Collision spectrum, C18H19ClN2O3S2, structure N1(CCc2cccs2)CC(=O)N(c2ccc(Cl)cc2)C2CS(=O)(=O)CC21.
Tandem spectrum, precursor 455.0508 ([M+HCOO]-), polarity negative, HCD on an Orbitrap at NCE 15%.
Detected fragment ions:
{"mz_values": [44.9976,112.9849,409.0450,345.0824,455.0508,361.0777], "intensity_values": [999,210,78,29,22,22], "assignment": ["","","C18H18ClN2O3S2-","C18H18ClN2OS-","",""]}
